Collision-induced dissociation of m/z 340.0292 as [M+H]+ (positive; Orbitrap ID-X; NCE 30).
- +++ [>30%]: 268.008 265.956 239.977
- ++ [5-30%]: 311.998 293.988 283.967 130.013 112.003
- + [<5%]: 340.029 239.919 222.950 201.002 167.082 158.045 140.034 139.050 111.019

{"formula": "C13H14BrN3O3", "name": "N-(5-bromopyridin-2-yl)-2-ethoxy-N-ethyl-1,3-oxazole-4-carboxamide", "smiles": "CCOc1nc(C(=O)N(CC)c2ccc(Br)cn2)co1"}
